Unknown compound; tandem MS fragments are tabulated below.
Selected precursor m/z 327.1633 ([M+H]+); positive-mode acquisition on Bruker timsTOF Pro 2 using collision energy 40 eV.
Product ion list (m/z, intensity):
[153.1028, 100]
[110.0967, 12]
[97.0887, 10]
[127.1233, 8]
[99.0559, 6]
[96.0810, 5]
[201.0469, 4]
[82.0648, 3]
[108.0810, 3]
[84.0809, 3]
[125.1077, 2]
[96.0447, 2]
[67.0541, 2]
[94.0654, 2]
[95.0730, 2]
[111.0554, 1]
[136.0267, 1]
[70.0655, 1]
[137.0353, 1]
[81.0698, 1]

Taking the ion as [M+H]+, the neutral mass is 327.1633 - 1.0073 = 326.1560 Da.
Taking C15H20F2N4O2 from the 38 candidates at 10 ppm (+1.8 ppm error, RDBE 7).
Major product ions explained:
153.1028 C8H13N2O+, loss of C7H8F2N2O
127.1233 C7H15N2+, loss of C8H6F2N2O2
110.0967 C7H12N+, loss of C8H9F2N3O2
97.0887 C6H11N+, loss of C9H10F2N3O2
96.0810 C6H10N+, loss of C9H11F2N3O2
Annotation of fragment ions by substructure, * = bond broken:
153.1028 *C(=O)N1CC2CCN(C)C2C1
127.1233 *N1CC2CCN(C)C2C1
110.0967 *CC1CCN(C)C1C*
Hence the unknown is CN1CCC2CN(C(=O)Nc3cccnc3OCC(F)F)CC21, corresponding to C15H20F2N4O2.
